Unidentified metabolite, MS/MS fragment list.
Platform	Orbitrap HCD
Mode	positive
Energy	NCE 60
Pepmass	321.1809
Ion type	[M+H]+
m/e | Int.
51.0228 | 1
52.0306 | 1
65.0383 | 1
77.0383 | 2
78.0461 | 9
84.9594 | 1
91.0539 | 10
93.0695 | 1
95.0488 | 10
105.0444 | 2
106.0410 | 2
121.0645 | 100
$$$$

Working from [M+H]+: M = 321.1809 - 1.0073 = 320.1736 Da.
There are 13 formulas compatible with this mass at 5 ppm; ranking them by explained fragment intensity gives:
C17H24N2O4 +0.1 ppm, 99%
C15H26F2N2OS +0.7 ppm, 98%
C10H24N8O2S -2.1 ppm, 98%
C11H25N6O3P +3.3 ppm, 98%
C10H21FN8O3 +4.9 ppm, 98%
Consensus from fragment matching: C17H24N2O4 (+0.1 ppm error, RDBE 7).
Fragment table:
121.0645 C8H9O+, loss of C9H16N2O3; methoxybenzyl
95.0488 C6H7O+, loss of C11H18N2O3
91.0539 C7H7+, loss of C10H18N2O4; benzyl/tropylium
78.0461 C6H6+, loss of C11H19N2O4
With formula C17H24N2O4, the structure that explains the spectrum is COc1ccc(COCC(=O)N2CCCC2C(=O)N(C)C)cc1.
